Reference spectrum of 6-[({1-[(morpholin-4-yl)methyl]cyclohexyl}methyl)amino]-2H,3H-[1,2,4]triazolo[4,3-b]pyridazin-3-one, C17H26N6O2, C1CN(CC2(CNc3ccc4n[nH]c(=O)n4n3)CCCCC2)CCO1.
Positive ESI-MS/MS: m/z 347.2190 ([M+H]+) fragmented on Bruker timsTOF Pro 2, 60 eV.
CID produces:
67.054[21.1%] [C5H7+], 79.029[39.2%], 81.070[12.4%] [C6H9+], 96.056[16.0%], 100.076[30.0%] [C5H10NO+], 109.101[13.5%] [C8H13+], 124.061[6.8%] [C4H6N5+], 136.062[33.6%] [C5H6N5+], 152.057[17.0%] [C5H6N5O+], 164.057[100.0%] [C6H6N5O+], 204.150[20.0%]
CCS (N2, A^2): 178.7
